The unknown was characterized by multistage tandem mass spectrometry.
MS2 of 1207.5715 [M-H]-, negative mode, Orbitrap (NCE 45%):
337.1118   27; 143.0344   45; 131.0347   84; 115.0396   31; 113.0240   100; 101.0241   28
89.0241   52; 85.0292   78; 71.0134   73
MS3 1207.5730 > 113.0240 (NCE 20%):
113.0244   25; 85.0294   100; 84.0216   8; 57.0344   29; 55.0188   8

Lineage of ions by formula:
C57H91O27- -(C52H86O24)-> C5H5O3-
{"formula": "C57H92O27", "class": "Lipids and lipid-like molecules > Prenol lipids > Terpene glycosides", "name": "Butyroside A", "smiles": "CC1OC(OC2C(OC(=O)C34CCC(C)(C)CC3C3=CCC5C6(C)CC(O)C(OC7OC(CO)C(O)C(O)C7O)C(C)(CO)C6C(O)CC5(C)C3(C)CC4)OCC(O)C2O)C(O)C(O)C1OC1OCC(O)C(OC2OCC(O)(CO)C2O)C1O", "main_family": "Sapotaceae"}
